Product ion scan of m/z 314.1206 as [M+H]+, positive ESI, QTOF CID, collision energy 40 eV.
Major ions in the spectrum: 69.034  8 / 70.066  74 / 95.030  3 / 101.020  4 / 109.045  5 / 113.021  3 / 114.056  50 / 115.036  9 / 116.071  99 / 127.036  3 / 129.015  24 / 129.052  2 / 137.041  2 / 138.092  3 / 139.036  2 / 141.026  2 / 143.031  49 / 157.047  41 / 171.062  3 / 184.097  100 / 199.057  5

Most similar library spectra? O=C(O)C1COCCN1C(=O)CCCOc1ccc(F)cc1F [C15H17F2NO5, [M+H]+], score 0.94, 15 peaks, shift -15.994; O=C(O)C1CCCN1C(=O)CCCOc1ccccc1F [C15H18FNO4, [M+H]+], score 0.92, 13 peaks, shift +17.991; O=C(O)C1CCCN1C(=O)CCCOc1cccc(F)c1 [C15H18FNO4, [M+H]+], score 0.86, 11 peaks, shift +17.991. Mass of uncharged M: 313.1126. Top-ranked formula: C15H17F2NO4. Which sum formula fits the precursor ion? C15H18F2NO4+. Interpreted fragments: 184.097 C9H14NO3+; 157.047 C8H7F2O+; 143.031 C7H5F2O+; 129.015 C6H3F2O+; 116.071 C5H10NO2+; 115.036 C6H5F2+; 114.056 C5H8NO2+; 70.066 C4H8N+. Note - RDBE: 7. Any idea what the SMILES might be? O=C(O)C1CCCN1C(=O)CCCOc1ccc(F)cc1F.
